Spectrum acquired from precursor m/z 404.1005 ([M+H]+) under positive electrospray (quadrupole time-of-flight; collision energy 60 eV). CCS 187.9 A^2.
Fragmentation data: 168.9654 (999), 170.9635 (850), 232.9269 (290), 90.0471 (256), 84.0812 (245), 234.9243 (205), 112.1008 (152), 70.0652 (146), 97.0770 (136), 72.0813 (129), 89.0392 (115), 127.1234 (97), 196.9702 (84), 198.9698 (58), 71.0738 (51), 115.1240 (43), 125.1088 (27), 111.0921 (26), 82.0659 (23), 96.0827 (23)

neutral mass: 403.0929
formula: C16H26BrN3O2S
precursor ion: C16H27BrN3O2S+
fragments: 232.9269 C7H6BrO2S+, 168.9654 C7H6Br+, 90.0471 C7H6+
smiles: CCN1CCN(CCCNS(=O)(=O)c2ccc(Br)c(C)c2)CC1
name: 4-bromo-N-[3-(4-ethylpiperazin-1-yl)propyl]-3-methylbenzene-1-sulfonamide
